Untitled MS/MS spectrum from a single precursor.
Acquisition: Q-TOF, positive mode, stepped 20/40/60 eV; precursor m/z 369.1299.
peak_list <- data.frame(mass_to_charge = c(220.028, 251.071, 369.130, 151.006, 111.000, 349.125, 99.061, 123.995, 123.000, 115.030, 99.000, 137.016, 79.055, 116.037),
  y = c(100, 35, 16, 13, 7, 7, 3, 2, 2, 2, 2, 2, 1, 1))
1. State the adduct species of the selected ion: [M+H]+
2. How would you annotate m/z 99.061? C6H8F+
3. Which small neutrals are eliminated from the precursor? FH (hydrogen fluoride) to 349.125
4. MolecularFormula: C17H19ClF2N4O
5. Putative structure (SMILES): Cc1nn(-c2cccc(Cl)c2)nc1C(=O)N(C)C1CCC(F)(F)CC1
